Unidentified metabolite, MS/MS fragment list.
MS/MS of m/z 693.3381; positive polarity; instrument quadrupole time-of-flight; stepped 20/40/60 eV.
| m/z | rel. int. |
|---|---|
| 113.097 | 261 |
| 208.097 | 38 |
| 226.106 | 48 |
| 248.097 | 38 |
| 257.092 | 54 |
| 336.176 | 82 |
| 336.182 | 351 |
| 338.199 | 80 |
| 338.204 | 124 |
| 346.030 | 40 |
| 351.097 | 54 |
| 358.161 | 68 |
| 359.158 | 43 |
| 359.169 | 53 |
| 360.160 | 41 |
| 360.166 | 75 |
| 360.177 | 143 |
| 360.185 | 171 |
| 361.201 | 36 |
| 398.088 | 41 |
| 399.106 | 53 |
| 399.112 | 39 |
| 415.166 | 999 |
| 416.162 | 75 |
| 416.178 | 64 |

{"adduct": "[2M+Na]+", "formula": "C19H21N5O", "smiles": "Cc1cc(C)n(-c2ccc(N3CCOC(c4ccccc4)C3)nn2)n1"}
